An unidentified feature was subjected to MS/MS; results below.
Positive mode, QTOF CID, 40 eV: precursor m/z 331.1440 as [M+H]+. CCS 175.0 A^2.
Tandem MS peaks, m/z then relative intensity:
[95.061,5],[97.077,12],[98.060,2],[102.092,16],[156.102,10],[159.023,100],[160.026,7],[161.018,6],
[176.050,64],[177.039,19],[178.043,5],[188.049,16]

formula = C13H22N4O4S
groups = amide, sulfonamide, morpholine, imidazole
smiles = Cc1nc(S(=O)(=O)NCCC(=O)N2CCOCC2C)cn1C
